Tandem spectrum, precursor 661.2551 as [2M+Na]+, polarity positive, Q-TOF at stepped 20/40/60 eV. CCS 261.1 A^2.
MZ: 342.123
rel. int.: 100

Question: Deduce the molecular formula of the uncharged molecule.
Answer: C19H17N3O2
Question: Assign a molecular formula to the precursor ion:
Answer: C38H34N6NaO4+
